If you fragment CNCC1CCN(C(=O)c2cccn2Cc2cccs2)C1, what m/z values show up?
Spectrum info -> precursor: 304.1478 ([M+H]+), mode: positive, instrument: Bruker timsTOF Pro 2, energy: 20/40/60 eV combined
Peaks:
Tall, >30%	97.011 / 190.033 / 304.148
Medium, 5-30%	141.103
Short, <5%	115.124
